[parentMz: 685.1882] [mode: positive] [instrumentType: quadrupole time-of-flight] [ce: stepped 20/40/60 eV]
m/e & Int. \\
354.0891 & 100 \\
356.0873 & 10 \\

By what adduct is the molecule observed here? [2M+Na]+. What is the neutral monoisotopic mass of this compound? 331.0991. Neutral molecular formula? C16H17N3O3S.
